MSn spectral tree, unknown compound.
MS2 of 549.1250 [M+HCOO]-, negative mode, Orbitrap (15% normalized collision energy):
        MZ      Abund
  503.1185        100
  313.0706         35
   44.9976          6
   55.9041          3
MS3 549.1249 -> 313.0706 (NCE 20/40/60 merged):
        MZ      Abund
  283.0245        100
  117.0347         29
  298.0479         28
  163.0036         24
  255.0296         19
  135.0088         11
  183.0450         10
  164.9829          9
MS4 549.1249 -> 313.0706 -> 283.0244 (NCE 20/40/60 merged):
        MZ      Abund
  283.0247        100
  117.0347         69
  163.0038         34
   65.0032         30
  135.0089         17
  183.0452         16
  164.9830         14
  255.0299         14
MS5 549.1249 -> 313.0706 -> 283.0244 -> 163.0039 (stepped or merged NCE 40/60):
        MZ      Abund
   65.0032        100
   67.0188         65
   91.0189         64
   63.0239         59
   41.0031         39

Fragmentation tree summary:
C25H25O14- -(C8H12O8)-> C17H13O6- -(C2H6)-> C15H7O6-
Molecular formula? C24H24O12. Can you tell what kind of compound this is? Phenylpropanoids and polyketides > Flavonoids. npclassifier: Shikimates and Phenylpropanoids; Flavonoids. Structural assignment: COC(=O)C1OC(Oc2cc3oc(-c4ccc(OC)cc4)cc(=O)c3c(O)c2OC)C(O)C(O)C1O. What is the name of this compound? Comanthosid A. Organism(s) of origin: Comanthosphace japonica.
